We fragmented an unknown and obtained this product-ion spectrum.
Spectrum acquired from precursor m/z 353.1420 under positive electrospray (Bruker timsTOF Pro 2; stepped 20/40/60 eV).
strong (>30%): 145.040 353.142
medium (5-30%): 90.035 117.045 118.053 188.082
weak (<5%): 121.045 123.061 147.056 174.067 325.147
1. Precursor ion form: [M+H]+
2. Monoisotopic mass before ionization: 352.1336
3. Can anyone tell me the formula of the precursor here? C19H18FN4O2+
4. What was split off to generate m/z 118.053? C12H12FN2O2
5. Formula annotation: C19H17FN4O2
6. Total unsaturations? 13
7. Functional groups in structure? amide; lactam; benzene ring; pyridine; piperazine; imidazole; aryl fluoride
8. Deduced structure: Cc1cc(F)ccc1C1C(=O)NCCN1C(=O)c1ccn2ccnc2c1
